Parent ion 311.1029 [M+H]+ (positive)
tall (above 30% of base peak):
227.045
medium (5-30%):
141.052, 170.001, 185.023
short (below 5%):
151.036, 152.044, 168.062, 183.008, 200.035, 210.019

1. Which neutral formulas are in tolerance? C15H16F2N2OS (+1.6 ppm), C17H17ClF2O (+6.5 ppm), C8H19N6O3PS (-6.7 ppm), C17H14F4O (-7.9 ppm); 57 CHNOPSFCl formulas within 10 ppm
2. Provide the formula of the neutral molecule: C15H16F2N2OS
3. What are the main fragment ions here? 227.045 C10H9F2N2S+
4. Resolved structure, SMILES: CCC(C)C(=O)Nc1nc(-c2ccc(F)c(F)c2)c(C)s1
5. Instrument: Bruker timsTOF Pro 2
6. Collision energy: 40 eV
7. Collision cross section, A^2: 173.7
